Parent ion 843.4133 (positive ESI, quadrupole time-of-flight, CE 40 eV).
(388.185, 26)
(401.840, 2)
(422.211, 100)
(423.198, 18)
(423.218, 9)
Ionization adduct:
[2M+H]+
How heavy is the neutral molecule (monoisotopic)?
421.2035
What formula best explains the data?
C21H31N3O4S
